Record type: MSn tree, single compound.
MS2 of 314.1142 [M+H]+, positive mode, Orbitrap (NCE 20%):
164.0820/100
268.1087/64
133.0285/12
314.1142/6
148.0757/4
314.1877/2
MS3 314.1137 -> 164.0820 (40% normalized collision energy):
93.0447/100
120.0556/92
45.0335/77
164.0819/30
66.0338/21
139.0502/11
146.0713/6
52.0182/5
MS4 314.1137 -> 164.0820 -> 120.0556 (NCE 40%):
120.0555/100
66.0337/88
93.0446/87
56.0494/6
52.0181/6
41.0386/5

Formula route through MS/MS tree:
C16H16N3O4+ -(C8H6O3)-> C8H10N3O+ -(C2H4O)-> C6H6N3+
Q: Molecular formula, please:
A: C16H15N3O4
Q: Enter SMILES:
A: Cc1cc(C(=O)N2CCOc3ccccc3C2C(=O)O)ncn1
